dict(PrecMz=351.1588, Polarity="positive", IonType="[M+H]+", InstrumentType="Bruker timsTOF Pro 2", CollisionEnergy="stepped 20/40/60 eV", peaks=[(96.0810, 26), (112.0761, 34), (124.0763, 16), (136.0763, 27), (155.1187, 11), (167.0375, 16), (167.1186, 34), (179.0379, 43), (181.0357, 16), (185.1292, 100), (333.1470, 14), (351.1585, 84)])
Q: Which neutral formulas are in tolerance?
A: C17H23ClN4O2 (+1.6 ppm), C16H23N4O3P (+2.1 ppm), C19H23FO5 (-4.1 ppm), C23H20F2O (+9.4 ppm); 71 CHNOPSFCl formulas within 10 ppm
Q: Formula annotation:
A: C17H23ClN4O2
Q: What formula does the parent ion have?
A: C17H24ClN4O2+
Q: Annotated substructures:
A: amide; alcohol; tertiary amine; benzene ring; piperidine; imidazole; aryl chloride
Q: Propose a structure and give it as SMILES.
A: CNC(=O)CC1(O)CCCN(Cc2nc3ccc(Cl)cc3n2C)C1
Q: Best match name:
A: 2-{1-[(6-chloro-1-methyl-1H-1,3-benzodiazol-2-yl)methyl]-3-hydroxypiperidin-3-yl}-N-methylacetamide
